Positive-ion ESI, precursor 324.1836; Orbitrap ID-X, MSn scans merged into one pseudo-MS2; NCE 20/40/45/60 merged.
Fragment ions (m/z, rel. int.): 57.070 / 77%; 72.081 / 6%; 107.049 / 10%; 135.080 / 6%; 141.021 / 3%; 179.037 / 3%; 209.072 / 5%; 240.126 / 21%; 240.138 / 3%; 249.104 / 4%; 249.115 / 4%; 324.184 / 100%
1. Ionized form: [M+H]+
2. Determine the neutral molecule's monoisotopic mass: 323.1764
3. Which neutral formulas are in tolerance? C17H26ClN3O (-0.4 ppm), C14H29NO5S (-1.0 ppm), C15H30FNOS2 (+3.2 ppm), C14H27ClFN3O2 (-3.9 ppm), C10H23ClFN9 (+4.4 ppm); 9 CHNOPSFCl formulas within 5 ppm
4. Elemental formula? C17H26ClN3O
5. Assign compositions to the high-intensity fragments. 249.115 C14H18ClN2+, 240.126 C12H19ClN3+, 179.037 C9H8ClN2+, 72.081 C4H10N+, 57.070 C4H9+
6. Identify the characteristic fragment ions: 57.070 = butyl cation
7. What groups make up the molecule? amide; tertiary amine; aniline nitrogen; benzene ring; piperazine; aryl chloride
8. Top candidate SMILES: CCN1CCN(c2c(Cl)cccc2NC(=O)C(C)(C)C)CC1
